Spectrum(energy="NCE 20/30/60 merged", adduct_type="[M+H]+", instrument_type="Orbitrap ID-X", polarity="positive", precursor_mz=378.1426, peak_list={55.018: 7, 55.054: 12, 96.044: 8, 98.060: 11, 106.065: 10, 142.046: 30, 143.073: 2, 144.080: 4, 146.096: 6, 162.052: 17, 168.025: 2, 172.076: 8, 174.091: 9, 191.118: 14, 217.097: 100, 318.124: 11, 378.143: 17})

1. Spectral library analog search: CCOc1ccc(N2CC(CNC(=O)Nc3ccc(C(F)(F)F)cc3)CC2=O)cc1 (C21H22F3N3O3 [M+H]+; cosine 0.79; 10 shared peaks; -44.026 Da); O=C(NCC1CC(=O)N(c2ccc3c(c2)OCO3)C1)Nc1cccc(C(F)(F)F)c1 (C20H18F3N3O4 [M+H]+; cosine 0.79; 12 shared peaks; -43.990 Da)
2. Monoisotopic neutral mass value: 377.1351
3. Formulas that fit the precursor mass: C19H18F3N3O2 (+0.6 ppm), C14H24FN5O2S2 (-0.6 ppm), C21H22ClF2NO (-1.3 ppm), C9H19F4N9OS (-4.3 ppm); 54 CHNOPSFCl formulas within 5 ppm
4. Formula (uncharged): C19H18F3N3O2
5. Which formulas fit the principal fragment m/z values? 318.124 C19H16N3O2+, 217.097 C12H13N2O2+, 191.118 C11H15N2O+, 162.052 C7H7F3N+, 142.046 C7H6F2N+, 106.065 C7H8N+, 98.060 C5H8NO+, 55.054 C4H7+
6. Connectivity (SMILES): O=C(NCC1CC(=O)N(c2ccccc2)C1)Nc1ccccc1C(F)(F)F
